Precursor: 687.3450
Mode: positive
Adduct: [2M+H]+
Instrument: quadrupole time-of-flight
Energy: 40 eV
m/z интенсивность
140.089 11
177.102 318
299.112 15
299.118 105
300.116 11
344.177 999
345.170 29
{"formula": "C19H22FN3O2", "fragments": "344.177 C19H23FN3O2+, 177.102 C10H13N2O+", "smiles": "CCN(C(=O)CNc1ccc(C(=O)N(C)C)cc1)c1ccc(F)cc1"}
